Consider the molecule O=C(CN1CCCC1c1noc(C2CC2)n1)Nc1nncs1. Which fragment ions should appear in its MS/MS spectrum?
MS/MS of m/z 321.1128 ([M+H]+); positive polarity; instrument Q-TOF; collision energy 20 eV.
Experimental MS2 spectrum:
110.0605	94	C6H8NO+
192.1136	125	C10H14N3O+
211.0652	999	C8H11N4OS+
321.1138	72	C13H17N6O2S+
CCS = 174.6
